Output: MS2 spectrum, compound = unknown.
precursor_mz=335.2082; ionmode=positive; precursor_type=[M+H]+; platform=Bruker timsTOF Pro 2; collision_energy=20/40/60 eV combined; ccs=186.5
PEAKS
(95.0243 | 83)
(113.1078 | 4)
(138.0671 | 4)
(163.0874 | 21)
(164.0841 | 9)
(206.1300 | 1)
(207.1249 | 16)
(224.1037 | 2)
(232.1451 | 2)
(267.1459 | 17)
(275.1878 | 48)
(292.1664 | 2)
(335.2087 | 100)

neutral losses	C2H4O2 (acetic acid) to 275.1878
formula	C17H26N4O3
smiles	CC(CC(=O)O)N1CCN(C(=O)c2ccnn2C2CCCC2)CC1
name	3-[4-(1-cyclopentyl-1H-pyrazole-5-carbonyl)piperazin-1-yl]butanoic acid
